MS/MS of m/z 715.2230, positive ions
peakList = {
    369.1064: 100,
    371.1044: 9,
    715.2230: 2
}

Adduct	[2M+Na]+
Neutral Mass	346.1163
Formula	C15H20F2N2O3S
Instrument	Bruker timsTOF Pro 2
Collision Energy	20 eV
Ccs	248.0
